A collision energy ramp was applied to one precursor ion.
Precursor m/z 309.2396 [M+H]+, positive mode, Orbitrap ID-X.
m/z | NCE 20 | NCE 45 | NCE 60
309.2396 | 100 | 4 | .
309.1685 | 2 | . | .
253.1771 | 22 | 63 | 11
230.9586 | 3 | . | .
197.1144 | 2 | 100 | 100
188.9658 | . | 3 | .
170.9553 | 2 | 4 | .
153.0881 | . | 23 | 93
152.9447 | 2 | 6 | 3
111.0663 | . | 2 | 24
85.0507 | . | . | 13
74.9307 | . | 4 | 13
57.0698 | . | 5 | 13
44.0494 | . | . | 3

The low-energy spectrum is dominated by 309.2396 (C15H29N6O+), the high-energy spectrum by 197.1144 (C7H13N6O+).
Formula:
C15H28N6O
Proposed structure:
CCC(C)Nc1nc(NC(C)(C)C)nc(N2CCOCC2)n1
Identify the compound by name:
N~2~-(sec-butyl)-N~4~-(tert-butyl)-6-(4-morpholinyl)-1,3,5-triazine-2,4-diamine
